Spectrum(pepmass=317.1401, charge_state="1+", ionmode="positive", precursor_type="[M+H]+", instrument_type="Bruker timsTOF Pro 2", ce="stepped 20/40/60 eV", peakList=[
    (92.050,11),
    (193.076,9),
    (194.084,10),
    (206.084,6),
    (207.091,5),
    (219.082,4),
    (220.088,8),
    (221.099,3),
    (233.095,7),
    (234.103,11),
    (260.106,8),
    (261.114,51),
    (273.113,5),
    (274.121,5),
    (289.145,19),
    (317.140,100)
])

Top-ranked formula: C19H16N4O. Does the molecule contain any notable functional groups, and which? benzene ring; imidazole. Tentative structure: c1ccc2nc(-c3ccc(Oc4cnccn4)cc3)n(CC)c2c1. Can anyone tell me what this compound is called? 1-ethyl-2-[4-(pyrazin-2-yloxy)phenyl]-1H-1,3-benzodiazole.
